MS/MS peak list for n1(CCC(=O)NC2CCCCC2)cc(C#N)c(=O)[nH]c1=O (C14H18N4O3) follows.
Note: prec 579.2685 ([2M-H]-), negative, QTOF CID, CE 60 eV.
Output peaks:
93.046 0.05
121.041 0.21
136.014 1.00
202.136 0.17
246.124 0.08
289.132 0.15
Ion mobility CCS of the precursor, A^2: 224.8
